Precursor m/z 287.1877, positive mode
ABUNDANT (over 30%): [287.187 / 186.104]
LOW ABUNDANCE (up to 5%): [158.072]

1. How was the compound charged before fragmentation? [M+H]+
2. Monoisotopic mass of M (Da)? 286.1794
3. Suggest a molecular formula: C16H22N4O
4. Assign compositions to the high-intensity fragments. 186.104 C11H12N3+
5. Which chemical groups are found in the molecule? tertiary amine, nitrile, pyridine, piperidine, morpholine
6. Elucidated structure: C1CN(c2ccc(C#N)nc2)CCC1N1CCOC(C)C1
7. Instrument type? Bruker timsTOF Pro 2
8. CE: 20 eV
9. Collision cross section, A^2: 176.4
